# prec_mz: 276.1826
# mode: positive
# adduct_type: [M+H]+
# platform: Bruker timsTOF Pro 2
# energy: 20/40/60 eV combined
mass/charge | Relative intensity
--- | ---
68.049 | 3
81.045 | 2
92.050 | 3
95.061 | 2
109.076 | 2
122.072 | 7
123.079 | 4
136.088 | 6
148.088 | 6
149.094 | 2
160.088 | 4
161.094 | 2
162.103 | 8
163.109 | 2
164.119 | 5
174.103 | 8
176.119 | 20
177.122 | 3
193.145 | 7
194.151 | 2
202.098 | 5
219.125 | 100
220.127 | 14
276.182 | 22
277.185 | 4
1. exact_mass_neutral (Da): 275.1746
2. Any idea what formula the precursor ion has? C14H22N5O+
3. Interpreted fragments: 219.125 C11H15N4O+; 193.145 C10H17N4+; 176.119 C10H14N3+; 174.103 C10H12N3+; 162.103 C9H12N3+; 148.088 C8H10N3+; 136.088 C7H10N3+; 122.072 C6H8N3+
4. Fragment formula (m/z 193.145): C10H17N4+
5. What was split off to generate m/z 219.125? C3H7N
6. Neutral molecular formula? C14H21N5O
7. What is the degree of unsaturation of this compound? 7
8. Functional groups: urea, piperidine
9. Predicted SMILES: C=CCNC(=O)N1CCCC(c2n[nH]c(C3CC3)n2)C1
